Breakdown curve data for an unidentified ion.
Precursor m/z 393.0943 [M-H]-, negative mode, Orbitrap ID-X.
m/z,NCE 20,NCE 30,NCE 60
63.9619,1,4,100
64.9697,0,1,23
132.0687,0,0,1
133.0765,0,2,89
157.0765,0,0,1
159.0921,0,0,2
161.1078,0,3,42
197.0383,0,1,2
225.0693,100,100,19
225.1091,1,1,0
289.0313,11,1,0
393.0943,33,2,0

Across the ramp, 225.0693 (C10H13N2O2S-) is the base peak at the low end and 63.9619 (O2S-) at the high end.
Question: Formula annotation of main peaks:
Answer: 289.0313 C10H13N2O4S2-; 225.0693 C10H13N2O2S-; 161.1078 C10H13N2-; 133.0765 C8H9N2-; 64.9697 HO2S-; 63.9619 O2S-
Question: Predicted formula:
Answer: C18H22N2O4S2
Question: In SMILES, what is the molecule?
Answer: O=S1(=O)CCCN1c1ccc(C)c(NS(=O)(=O)CCc2ccccc2)c1
